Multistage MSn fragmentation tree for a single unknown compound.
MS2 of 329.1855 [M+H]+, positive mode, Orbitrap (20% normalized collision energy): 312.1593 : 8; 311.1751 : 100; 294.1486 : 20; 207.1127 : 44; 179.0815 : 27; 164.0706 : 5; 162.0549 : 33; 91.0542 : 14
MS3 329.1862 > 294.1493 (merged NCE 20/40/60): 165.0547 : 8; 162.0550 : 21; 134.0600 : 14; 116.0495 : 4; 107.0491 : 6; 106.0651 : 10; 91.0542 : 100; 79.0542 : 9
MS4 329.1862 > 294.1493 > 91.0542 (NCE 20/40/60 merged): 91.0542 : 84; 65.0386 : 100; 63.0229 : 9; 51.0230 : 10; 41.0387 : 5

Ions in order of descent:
C19H25N2O3+ -(H5NO)-> C19H20NO2+ -(C12H13NO2)-> C7H7+
{"formula": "C19H24N2O3", "class": "Benzenoids > Benzene and substituted derivatives > Benzoic acids and derivatives", "name": "labetalol", "smiles": "CC(CCc1ccccc1)NCC(O)c1ccc(O)c(C(N)=O)c1"}
